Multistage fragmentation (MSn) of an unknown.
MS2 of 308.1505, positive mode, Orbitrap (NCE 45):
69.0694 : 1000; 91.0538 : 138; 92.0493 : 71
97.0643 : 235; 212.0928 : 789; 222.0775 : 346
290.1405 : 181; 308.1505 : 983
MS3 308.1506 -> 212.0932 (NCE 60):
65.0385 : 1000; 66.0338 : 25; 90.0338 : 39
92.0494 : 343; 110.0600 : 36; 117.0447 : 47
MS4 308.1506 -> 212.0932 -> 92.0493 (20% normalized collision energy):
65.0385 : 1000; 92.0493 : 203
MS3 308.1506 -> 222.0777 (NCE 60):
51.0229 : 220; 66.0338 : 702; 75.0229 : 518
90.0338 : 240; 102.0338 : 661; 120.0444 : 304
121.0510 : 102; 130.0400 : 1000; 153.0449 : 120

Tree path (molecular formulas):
C17H18N5O+ -(C6H8O)-> C11H10N5+ -(C5H4N4)-> C6H6N+
C17H18N5O+ -(C5H10O)-> C12H8N5+
ADDUCT	[M+H]+
FORMULA	C17H17N5O
SMILES	O=C(Nc1cccc(-c2ccc3nncn3n2)c1)C1CCCC1
